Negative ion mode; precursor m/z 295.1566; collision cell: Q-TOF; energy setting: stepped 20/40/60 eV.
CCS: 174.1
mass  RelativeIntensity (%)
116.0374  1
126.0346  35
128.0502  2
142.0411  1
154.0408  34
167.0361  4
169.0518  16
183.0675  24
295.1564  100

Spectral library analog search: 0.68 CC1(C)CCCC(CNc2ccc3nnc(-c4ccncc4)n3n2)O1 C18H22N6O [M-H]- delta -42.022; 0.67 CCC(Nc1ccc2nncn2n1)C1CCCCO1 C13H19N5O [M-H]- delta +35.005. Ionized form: [M-H]-. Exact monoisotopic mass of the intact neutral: 296.1637. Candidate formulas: C17H20N4O (+0.6 ppm), C9H24N6O3S (+2.8 ppm), C12H26FN2O3P (-8.9 ppm); 20 CHNOPSFCl formulas within 10 ppm. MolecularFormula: C17H20N4O. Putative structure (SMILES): N#Cc1nnc2ccccc2c1NCC1(O)CCCCCC1.
